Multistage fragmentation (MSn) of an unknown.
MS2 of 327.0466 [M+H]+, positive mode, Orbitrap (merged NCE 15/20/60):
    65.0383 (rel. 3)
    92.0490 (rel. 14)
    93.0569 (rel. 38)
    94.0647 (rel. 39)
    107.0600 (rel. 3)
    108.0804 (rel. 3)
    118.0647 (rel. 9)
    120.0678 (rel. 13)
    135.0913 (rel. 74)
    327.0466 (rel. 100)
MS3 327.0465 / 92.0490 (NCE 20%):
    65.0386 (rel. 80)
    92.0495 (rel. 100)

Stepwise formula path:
C13H15N2O4S2+, minus C7H9NO4S2 gives C6H6N+
{"formula": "C13H14N2O4S2", "smiles": "c1(S(=O)(=O)N(Cc2cccnc2)C(C)C(=O)O)ccsc1"}
